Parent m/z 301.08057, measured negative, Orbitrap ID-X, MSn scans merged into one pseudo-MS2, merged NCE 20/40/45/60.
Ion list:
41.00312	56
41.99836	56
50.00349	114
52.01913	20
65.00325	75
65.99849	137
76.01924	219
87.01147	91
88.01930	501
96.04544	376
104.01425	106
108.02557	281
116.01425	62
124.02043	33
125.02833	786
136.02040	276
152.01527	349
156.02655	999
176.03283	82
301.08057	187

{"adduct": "[M-H]-", "precursor_ion": "C13H12F3N2O3-", "fragments": "156.02655 C7H4F2NO-, 125.02833 C6H4FNO-, 88.01930 C6H2N-", "formula": "C13H13F3N2O3", "rdbe": "7", "smiles": "c1c(NC(=O)C2CCCC(=O)N2)ccc(OC(F)F)c1F"}
